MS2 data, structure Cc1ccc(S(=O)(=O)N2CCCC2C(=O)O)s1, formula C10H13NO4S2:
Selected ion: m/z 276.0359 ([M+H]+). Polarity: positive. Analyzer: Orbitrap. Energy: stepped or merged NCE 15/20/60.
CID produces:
major (> 30 %): 113.0054; 160.9725 [C5H5O2S2+]; 230.0302 [C9H12NO2S2+]
moderate (5–30 %): 53.0383 [C4H5+]; 70.0649 [C4H8N+]; 85.0104 [C4H5S+]; 97.0104 [C5H5S+]; 150.0219 [C4H8NO3S+]
